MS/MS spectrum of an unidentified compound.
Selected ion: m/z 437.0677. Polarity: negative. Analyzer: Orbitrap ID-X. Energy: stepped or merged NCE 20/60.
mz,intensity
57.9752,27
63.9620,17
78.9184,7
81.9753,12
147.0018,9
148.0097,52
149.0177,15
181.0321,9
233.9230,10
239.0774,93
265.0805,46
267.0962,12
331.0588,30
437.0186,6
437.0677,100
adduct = [M-H]-
fragments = 331.0588 C16H15N2O2S2-, 149.0177 C7H5N2S-, 148.0097 C7H4N2S-, 147.0018 C7H3N2S-, 63.9620 O2S-
formula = C19H22N2O4S3
name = 2,4,5-TRIMETHYL-N-[2-(PROPANE-1-SULFONYL)-1,3-BENZOTHIAZOL-6-YL]BENZENE-1-SULFONAMIDE
smiles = CCCS(=O)(=O)c1nc2ccc(NS(=O)(=O)c3cc(C)c(C)cc3C)cc2s1
